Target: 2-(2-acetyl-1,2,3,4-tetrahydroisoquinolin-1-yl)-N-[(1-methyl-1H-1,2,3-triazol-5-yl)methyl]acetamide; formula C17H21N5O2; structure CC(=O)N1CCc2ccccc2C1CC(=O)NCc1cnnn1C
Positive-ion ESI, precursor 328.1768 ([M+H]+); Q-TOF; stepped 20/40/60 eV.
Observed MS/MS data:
m/z (Th)  Relative intensity  annotation
105.0702  6  C8H9+
117.0578  5  C8H7N+
132.0811  100  C9H10N+
174.0920  51  C11H12NO+
216.1026  5  C13H14NO2+
328.1769  3  C17H22N5O2+
